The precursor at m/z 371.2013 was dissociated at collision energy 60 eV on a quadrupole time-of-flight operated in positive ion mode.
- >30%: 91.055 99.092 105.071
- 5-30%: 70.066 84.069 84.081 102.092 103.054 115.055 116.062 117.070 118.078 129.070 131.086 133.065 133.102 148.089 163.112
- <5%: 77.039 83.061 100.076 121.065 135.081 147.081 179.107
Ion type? [M+H]+. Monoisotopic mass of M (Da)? 370.1926. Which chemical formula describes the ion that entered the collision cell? C18H31N2O4S+. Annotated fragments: 148.089 C10H12O+, 131.086 C10H11+, 105.071 C8H9+, 99.092 C5H11N2+, 91.055 C7H7+. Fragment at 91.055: C7H7+. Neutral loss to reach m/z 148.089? C8H19N2O3S. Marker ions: 91.055 = benzyl/tropylium. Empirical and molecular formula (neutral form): C18H30N2O4S. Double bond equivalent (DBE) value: 5. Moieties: alcohol, methoxy, tertiary amine, sulfonamide, benzene ring, piperazine. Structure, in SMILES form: COc1cc(C)c(S(=O)(=O)N2CCN(CCCO)CC2)cc1C(C)C.
